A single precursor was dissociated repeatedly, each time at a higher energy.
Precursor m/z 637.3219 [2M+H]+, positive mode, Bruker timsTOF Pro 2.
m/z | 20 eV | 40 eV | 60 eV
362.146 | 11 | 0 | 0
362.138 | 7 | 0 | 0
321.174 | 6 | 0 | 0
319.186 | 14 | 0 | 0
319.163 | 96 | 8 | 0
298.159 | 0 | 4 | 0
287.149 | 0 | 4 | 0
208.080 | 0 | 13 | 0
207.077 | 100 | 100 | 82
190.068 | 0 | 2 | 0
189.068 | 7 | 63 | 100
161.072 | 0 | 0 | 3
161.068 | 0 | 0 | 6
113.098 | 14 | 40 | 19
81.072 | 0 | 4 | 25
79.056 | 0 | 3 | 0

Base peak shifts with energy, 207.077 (C10H11N2O3+) first, then 189.068 (C10H9N2O2+) at the top of the ramp.
Assign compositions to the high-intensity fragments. 319.163 C17H23N2O4+; 207.077 C10H11N2O3+; 189.068 C10H9N2O2+; 113.098 C7H13O+; 81.072 C6H9+
What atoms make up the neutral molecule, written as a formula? C17H22N2O4
Proposed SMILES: COC1CCCCC1OC(=O)c1cccc(N2CCNC2=O)c1
Assigned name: 2-methoxycyclohexyl 3-(2-oxoimidazolidin-1-yl)benzoate
